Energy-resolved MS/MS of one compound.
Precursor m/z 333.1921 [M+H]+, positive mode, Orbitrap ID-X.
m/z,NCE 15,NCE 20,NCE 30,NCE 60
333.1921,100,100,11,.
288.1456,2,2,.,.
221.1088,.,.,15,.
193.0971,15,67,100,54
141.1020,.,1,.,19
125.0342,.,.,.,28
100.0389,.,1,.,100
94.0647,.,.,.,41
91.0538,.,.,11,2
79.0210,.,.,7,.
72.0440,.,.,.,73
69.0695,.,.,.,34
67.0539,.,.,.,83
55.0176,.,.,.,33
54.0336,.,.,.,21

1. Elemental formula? C17H24N4O3
2. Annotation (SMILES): O=C1CC2(CCN(C(=O)CCc3nnc(C4CCCC4)o3)C2)CN1
